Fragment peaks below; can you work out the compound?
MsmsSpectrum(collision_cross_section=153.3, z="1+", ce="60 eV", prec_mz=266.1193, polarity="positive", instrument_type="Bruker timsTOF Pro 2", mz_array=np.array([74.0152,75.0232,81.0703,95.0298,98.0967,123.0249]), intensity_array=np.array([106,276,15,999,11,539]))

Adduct [M+H]+ -> M = 266.1193 - 1.0073 = 265.1120 Da
Within 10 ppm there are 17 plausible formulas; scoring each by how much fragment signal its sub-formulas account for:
C11H17F2NO4 -2.0 ppm, 80%
C14H16FNO3 +2.3 ppm, 100%
C7H13F2N7O2 +8.1 ppm, 86%
Final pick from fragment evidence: C14H16FNO3, at +2.3 ppm, RDBE 7.
Major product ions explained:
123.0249 C7H4FO+, loss of C7H13NO2
95.0298 C6H4F+, loss of C8H13NO3
75.0232 C6H3+, loss of C8H14FNO3
74.0152 C6H2+, loss of C8H15FNO3
Cleavage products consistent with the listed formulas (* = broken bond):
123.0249 *C(=O)c1ccccc1F
95.0298 *c1ccccc1F
75.0232 *c1ccccc1*
74.0152 *c1ccccc1*
Verdict: O=C(NC1(C(=O)O)CCCCC1)c1ccccc1F (formula C14H16FNO3).
